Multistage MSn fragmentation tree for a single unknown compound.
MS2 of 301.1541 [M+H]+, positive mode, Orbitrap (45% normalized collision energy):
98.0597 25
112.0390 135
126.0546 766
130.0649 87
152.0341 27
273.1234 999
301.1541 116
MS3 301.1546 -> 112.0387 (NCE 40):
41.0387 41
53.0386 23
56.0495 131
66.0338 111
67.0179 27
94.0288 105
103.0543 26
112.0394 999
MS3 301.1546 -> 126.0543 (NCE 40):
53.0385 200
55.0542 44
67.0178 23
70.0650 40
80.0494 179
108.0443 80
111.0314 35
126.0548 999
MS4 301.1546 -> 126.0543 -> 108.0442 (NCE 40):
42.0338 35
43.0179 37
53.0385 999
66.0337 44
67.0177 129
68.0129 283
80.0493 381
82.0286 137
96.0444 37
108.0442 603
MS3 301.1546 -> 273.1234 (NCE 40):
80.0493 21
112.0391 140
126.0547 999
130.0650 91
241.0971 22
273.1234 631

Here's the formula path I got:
C17H21N2O3+ -(C11H13NO)-> C6H8NO2+ -(H2O)-> C6H6NO+
C17H21N2O3+ -(C2H4)-> C15H17N2O3+
formula	C17H20N2O3
smiles	c1(C(=O)Nc2ccccc2CC)cc(=O)c(OCC)cn1C
